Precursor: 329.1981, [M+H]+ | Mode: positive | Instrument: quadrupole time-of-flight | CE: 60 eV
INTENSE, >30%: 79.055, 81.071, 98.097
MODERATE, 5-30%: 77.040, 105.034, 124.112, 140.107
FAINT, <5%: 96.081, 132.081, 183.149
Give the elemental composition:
C18H24N4O2
Which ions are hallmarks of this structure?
77.040 = phenyl
Best-matching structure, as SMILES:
CC(=O)NC1CCC(NC(C)c2noc(-c3ccccc3)n2)CC1
